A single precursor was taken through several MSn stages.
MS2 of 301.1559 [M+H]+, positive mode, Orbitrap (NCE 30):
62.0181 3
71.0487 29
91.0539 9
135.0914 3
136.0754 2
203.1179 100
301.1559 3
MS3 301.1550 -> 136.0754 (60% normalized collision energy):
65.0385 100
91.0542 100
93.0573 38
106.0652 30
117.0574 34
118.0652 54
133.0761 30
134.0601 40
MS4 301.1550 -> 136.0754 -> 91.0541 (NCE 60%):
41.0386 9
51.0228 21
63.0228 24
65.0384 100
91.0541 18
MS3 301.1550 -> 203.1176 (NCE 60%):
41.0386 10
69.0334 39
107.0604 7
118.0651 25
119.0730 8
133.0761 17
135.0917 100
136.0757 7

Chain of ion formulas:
C17H21N2O3+ -(C5H6O2)-> C12H15N2O+
1. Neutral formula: C17H20N2O3
2. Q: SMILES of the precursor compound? O=C(Nc1ccc2c(c1)N(C(=O)C1CCCO1)CC2)C1CC1
